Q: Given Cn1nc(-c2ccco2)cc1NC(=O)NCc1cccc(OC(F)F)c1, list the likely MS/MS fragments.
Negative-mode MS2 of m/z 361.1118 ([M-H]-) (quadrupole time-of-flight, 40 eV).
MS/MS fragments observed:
Low: 160.052 [C8H6N3O-] 118.031
High: 162.067 [C8H8N3O-] 147.044
